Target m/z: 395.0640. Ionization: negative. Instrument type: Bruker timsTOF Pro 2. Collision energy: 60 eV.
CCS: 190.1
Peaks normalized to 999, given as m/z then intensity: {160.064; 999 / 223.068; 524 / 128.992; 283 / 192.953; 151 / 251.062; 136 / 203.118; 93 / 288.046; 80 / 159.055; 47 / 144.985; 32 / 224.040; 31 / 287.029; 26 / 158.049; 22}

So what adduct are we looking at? [M-H]-. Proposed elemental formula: C18H18ClFN2O3S. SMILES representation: CCCN1C(=O)CCc2cc(NS(=O)(=O)c3cc(F)ccc3Cl)ccc21.
